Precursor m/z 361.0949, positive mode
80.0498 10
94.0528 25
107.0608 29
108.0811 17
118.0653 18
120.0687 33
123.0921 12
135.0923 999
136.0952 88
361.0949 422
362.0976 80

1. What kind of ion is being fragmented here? [M+H]+
2. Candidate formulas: C14H15F3N4O2S (+2.3 ppm), C19H20O3S2 (+6.2 ppm), C13H13N8O3P (+7.8 ppm), C13H21N4O2PS2 (+9.1 ppm); 127 CHNOPSFCl formulas within 10 ppm
3. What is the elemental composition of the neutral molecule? C14H15F3N4O2S
4. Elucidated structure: O=S(=O)(NCc1cn2c(n1)CCCC2)c1ccc(C(F)(F)F)nc1
5. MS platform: Bruker timsTOF Pro 2
6. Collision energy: stepped 20/40/60 eV
7. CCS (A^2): 183.7
